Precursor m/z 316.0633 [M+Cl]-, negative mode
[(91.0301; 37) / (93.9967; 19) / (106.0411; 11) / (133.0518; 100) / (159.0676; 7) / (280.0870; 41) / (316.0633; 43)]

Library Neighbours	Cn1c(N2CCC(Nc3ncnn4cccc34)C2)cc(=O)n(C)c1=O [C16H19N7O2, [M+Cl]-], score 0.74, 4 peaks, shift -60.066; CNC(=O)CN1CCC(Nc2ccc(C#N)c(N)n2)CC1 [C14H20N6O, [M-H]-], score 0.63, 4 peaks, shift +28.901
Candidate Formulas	C11H15N5O2S (-2.7 ppm), C13H16ClN3O2 (+2.8 ppm), C11H12F5N3 (-4.4 ppm); 13 CHNOPSFCl formulas within 5 ppm
Formula	C11H15N5O2S
Fragments	280.0870 C11H14N5O2S-; 133.0518 C6H5N4-; 93.9967 CH4NO2S-
Smiles	CS(=O)(=O)NC1CC(Nc2ncnc3[nH]ccc23)C1
Instrument	Orbitrap ID-X, MSn scans merged into one pseudo-MS2
Collision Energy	stepped or merged NCE 15/20/40/60
